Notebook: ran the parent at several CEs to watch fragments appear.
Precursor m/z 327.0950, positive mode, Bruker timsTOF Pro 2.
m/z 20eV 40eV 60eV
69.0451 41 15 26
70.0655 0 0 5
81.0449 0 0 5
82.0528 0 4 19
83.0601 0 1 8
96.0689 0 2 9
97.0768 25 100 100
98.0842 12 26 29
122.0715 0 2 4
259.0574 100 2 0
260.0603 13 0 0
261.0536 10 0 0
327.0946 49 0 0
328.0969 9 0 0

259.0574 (C10H15N2O2S2+) is most intense at low collision energy but is overtaken by 97.0768 (C5H9N2+) at high collision energy.
- Which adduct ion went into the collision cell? [M+H]+
- What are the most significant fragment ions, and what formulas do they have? 259.0574 C10H15N2O2S2+; 98.0842 C5H10N2+; 97.0768 C5H9N2+; 82.0528 C4H6N2+; 69.0451 C3H5N2+
- Formula: C13H18N4O2S2
- Propose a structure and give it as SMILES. Cc1ccc(S(=O)(=O)N2CCN(C)C(c3ncc[nH]3)C2)s1
